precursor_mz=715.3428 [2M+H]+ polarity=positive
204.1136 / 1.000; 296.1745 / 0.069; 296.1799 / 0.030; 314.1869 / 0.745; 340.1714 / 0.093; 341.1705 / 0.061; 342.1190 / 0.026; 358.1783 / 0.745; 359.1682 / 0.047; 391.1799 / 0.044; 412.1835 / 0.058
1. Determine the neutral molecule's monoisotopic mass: 357.1689
2. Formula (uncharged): C19H23N3O4
3. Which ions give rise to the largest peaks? 314.1869 C18H24N3O2+, 296.1745 C18H22N3O+, 204.1136 C11H14N3O+
4. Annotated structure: CCN(Cc1nc2ccccc2c(=O)[nH]1)C(=O)C(C(=O)O)C1CCCC1
5. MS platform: Bruker timsTOF Pro 2
6. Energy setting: 40 eV
7. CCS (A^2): 252.6
